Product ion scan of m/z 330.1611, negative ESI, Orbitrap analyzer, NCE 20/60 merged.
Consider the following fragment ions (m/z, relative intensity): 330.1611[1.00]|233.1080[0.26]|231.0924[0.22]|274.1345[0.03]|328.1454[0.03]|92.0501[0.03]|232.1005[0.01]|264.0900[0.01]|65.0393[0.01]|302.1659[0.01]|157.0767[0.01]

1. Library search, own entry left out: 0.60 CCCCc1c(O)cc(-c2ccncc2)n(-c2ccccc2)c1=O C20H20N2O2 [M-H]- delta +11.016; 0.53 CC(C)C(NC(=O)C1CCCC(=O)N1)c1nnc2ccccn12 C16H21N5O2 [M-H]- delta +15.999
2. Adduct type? [M-H]-
3. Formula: C21H21N3O
4. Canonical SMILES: C1CCCN1C(=O)c1cc(Nc2ccccc2)c2cc(C)ccc2n1
